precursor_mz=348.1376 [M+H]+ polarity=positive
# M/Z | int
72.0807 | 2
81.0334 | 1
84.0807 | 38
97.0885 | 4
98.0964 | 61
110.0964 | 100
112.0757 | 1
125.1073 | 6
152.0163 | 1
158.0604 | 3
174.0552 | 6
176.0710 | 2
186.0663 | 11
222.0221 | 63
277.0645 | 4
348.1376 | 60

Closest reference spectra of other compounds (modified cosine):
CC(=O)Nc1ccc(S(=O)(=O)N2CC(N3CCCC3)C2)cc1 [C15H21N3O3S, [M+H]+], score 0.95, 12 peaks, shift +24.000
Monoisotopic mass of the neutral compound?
347.1304
What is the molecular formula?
C17H21N3O3S
What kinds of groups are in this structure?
tertiary amine, sulfonamide, benzene ring, pyrrolidine
Q: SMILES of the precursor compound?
Cc1nc(-c2ccc(S(=O)(=O)N3CC(N4CCCC4)C3)cc2)co1
Which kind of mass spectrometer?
Orbitrap ID-X
Collision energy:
NCE 30
